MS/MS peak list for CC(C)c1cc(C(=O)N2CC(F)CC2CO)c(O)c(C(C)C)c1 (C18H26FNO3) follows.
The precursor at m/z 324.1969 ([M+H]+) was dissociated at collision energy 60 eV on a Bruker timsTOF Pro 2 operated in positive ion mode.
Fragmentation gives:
91.055 : 68 / 102.072 : 30 / 105.071 : 42 / 107.050 : 54 / 107.086 : 26 / 115.055 : 23 / 117.071 : 22 / 119.086 : 21 / 147.081 : 21 / 149.097 : 35 / 162.105 : 38 / 205.123 : 100
